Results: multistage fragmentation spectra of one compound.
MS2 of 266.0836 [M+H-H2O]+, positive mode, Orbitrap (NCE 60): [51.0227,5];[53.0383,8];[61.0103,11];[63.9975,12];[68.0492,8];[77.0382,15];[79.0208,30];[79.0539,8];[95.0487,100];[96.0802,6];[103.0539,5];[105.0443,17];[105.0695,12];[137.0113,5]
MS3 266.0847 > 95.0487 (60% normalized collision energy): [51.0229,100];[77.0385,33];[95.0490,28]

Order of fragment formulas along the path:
C13H16NO3S+ -(C7H9NO2S)-> C6H7O+
Which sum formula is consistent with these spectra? C13H17NO4S
Can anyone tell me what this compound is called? [1-(Phenylsulfonyl)piperidin-3-yl]acetic acid
What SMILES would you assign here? c1ccccc1S(=O)(=O)N1CCCC(CC(=O)O)C1
